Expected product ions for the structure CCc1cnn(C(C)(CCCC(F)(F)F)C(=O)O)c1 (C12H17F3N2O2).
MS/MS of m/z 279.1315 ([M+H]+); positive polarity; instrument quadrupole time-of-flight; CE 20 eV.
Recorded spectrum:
abundant [over 30%]	97.077 [C5H9N2+], 233.126 [C11H16F3N2+], 279.132 [C12H18F3N2O2+]
low abundance [up to 5%]	165.053 [C7H8F3O+]
